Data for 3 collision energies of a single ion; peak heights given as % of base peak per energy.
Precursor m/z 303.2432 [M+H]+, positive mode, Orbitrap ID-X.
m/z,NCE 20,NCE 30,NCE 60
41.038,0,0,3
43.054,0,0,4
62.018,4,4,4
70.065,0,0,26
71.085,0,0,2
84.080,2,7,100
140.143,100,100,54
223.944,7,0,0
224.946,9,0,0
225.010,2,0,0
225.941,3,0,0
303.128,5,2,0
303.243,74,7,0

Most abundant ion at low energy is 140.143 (C9H18N+); at high energy it is 84.080 (C5H10N+).
FRAGMENTS: 140.143 C9H18N+, 84.080 C5H10N+, 70.065 C4H8N+
FORMULA: C19H30N2O
SMILES: Cc1cc(C)c(NC(=O)C2CCCN2CCC(C)C)c(C)c1
